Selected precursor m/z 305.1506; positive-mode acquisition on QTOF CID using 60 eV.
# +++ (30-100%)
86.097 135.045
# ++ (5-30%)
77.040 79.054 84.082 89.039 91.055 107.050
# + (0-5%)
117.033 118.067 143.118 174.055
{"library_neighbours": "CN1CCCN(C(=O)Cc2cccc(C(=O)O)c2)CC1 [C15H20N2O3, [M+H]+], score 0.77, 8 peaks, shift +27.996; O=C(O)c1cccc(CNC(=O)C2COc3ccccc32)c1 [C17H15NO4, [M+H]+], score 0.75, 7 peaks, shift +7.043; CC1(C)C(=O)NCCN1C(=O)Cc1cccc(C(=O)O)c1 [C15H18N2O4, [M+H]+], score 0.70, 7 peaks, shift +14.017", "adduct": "[M+H]+", "candidate_formulas": "C9H17F5N6 (-0.5 ppm), C14H25FN2S2 (-3.3 ppm), C16H20N2O4 (+3.3 ppm), C11H20F4N2O3 (+7.6 ppm), C16H23ClF2O (+9.1 ppm); 31 CHNOPSFCl formulas within 10 ppm", "formula": "C16H20N2O4", "fragments": "135.045 C8H7O2+; 91.055 C7H7+; 89.039 C7H5+; 86.097 C5H12N+; 77.040 C6H5+", "diagnostic_ions": "91.055 = benzyl/tropylium; 84.082 = tetrahydropyridinium (piperidine type); 77.040 = phenyl", "smiles": "O=C(Cc1cccc(C(=O)O)c1)NCC(=O)N1CCCCC1"}
